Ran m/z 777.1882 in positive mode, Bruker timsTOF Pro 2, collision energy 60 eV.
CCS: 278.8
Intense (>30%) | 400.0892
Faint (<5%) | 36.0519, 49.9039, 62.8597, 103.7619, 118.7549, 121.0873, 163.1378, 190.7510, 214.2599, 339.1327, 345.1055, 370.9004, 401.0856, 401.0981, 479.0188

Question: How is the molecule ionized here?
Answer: [2M+Na]+
Question: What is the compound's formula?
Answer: C18H14F3N3O3
Question: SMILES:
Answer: COc1ccc(C)cc1NC(=O)c1ccc(-c2noc(C(F)(F)F)n2)cc1
